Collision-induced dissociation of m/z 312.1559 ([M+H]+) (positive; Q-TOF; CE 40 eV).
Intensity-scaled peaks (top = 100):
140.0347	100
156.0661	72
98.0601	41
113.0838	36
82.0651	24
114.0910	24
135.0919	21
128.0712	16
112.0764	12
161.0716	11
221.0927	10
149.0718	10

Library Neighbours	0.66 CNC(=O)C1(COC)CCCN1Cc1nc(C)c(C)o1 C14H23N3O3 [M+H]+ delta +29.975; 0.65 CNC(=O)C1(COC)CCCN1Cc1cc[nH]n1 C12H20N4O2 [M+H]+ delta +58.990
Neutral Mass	311.1481
Candidate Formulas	C14H21N3O5 (+1.6 ppm), C12H23F2N3O2S (+2.3 ppm), C17H26ClNS (+3.8 ppm), C12H18FN7O2 (-6.4 ppm), C13H22N5O2P (-8.0 ppm); 27 CHNOPSFCl formulas within 10 ppm
Formula	C14H21N3O5
Precursor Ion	C14H22N3O5+
Fragments	156.0661 C7H10NO3+; 140.0347 C6H6NO3+; 98.0601 C5H8NO+
Rdbe	6
Smiles	CNC(=O)C1(COC)CCCN1C(=O)c1cc(COC)on1
